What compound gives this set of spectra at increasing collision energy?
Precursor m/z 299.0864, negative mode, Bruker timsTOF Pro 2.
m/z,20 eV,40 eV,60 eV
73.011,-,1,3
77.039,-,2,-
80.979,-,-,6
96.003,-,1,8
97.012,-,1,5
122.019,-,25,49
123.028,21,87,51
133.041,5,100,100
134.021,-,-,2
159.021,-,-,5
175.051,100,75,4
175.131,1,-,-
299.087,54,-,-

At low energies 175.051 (C9H7N2O2-) dominates the spectrum; 133.041 (C7H5N2O-) does so at high energies.
ADDUCT: [M-H]-
FORMULA: C16H16N2O2S
SMILES: c1(NC(=O)c2sccc2C2CC2)cccc(NC(C)=O)c1
